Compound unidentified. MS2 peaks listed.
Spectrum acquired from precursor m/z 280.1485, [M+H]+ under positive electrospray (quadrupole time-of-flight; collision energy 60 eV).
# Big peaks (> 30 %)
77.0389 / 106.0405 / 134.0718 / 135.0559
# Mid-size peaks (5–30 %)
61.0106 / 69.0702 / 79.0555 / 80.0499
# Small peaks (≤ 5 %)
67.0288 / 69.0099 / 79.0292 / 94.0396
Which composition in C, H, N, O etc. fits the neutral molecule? C14H21N3OS
Structure, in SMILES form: C1CCC(SCCNC(=O)c2cc(C3CC3)[nH]n2)C1
